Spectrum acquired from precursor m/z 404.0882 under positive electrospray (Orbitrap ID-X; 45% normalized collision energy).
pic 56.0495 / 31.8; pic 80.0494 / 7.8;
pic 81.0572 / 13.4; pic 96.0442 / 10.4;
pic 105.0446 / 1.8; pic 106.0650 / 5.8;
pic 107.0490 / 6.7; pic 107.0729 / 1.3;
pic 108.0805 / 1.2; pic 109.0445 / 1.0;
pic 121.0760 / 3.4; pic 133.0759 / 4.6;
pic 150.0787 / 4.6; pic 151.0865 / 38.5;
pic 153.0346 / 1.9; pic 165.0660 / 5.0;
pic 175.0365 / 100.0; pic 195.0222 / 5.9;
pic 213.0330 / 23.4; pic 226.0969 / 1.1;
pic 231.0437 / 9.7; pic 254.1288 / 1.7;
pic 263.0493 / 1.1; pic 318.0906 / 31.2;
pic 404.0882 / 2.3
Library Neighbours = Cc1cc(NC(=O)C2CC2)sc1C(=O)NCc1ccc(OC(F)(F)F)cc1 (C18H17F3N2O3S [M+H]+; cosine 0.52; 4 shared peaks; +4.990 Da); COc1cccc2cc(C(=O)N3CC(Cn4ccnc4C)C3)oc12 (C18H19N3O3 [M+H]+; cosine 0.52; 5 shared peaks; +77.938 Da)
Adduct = [M+H]+
Formula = C16H16F3N3O4S
Fragments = 318.0906 C15H16N3O3S+; 213.0330 C8H9N2O3S+; 175.0365 C8H6F3O+; 151.0865 C8H11N2O+; 56.0495 C3H6N+
Smiles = c1(S(=O)(=O)NCc2ccc(OC(F)(F)F)cc2)cc2n(c1)CCCNC2=O
Name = 1-OXO-N-{[4-(TRIFLUOROMETHOXY)PHENYL]METHYL}-1H,2H,3H,4H,5H-PYRROLO[1,2-A][1,4]DIAZEPINE-8-SULFONAMIDE
